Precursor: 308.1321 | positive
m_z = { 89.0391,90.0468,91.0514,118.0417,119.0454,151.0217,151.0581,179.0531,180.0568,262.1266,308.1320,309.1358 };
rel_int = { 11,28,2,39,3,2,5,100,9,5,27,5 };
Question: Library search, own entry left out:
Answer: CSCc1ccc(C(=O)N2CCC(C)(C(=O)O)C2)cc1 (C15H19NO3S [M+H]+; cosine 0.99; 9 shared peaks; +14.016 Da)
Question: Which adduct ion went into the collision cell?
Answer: [M+H]+
Question: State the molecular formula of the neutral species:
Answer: C16H21NO3S
Question: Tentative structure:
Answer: CCSCc1ccc(C(=O)N2CCC(C)(C(=O)O)C2)cc1
Question: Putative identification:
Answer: 1-{4-[(ethylsulfanyl)methyl]benzoyl}-3-methylpyrrolidine-3-carboxylic acid
Question: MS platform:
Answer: Bruker timsTOF Pro 2
Question: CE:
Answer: stepped 20/40/60 eV
Question: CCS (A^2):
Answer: 177.9
